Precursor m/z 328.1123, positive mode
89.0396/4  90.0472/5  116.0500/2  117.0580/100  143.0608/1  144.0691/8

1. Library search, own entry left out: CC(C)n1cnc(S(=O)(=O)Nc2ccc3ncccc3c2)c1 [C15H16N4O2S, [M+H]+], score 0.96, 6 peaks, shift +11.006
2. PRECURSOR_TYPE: [M+H]+
3. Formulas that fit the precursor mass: C17H17N3O2S (+2.7 ppm), C16H22ClNO2S (-2.9 ppm), C11H17ClF3N5O (-7.2 ppm), C10H14FN9OS (+7.4 ppm), C11H19ClF5NO2 (+7.9 ppm); 58 CHNOPSFCl formulas within 10 ppm
4. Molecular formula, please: C17H17N3O2S
5. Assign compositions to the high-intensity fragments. 144.0691 C9H8N2+; 90.0472 C7H6+; 89.0396 C7H5+
6. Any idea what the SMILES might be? CN(C)c1cccc(S(=O)(=O)Nc2ccc3ncccc3c2)c1
7. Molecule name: 3-(dimethylamino)-N-(quinolin-6-yl)benzene-1-sulfonamide
8. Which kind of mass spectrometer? Bruker timsTOF Pro 2
9. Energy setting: 60 eV
10. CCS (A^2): 182.9
